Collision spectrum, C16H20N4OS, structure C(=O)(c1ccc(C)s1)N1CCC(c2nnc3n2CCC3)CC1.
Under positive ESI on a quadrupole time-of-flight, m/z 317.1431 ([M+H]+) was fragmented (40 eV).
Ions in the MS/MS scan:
m/e	intensity %	assignment
97.0108	3	C5H5S+
125.0060	100	C6H5OS+
127.0025	5
149.0951	3
176.1188	4	C10H14N3+
219.1246	19	C11H15N4O+
